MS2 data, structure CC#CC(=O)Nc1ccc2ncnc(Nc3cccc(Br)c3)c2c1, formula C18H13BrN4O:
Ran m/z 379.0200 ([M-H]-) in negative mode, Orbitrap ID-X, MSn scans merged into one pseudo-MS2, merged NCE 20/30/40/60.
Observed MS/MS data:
- big peaks [>30%]: 78.9185	313.0080	338.9870	379.0183
- mid-size peaks [5-30%]: 65.0028
- small peaks [<5%]: 233.0823	259.0609	337.0068
